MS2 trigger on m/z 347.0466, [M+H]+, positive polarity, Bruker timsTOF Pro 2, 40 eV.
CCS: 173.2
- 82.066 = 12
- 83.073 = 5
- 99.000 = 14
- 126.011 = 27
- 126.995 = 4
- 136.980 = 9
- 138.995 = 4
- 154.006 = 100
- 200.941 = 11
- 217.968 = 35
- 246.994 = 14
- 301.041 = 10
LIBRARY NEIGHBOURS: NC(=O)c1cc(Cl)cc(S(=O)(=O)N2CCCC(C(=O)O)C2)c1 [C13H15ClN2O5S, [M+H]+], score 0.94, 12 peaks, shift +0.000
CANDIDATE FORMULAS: C19H13ClF2S (-0.4 ppm), C13H15ClN2O5S (+0.9 ppm), C11H17ClF2N2O2S2 (+1.5 ppm), C10H10F4N2O7 (-8.9 ppm), C9H10F4N4O4S (+9.9 ppm); 134 CHNOPSFCl formulas within 10 ppm
FORMULA: C13H15ClN2O5S
RDBE: 7
SMILES: NC(=O)c1cc(Cl)cc(S(=O)(=O)N2CCC(C(=O)O)CC2)c1
NAME: 1-(3-carbamoyl-5-chlorobenzenesulfonyl)piperidine-4-carboxylic acid
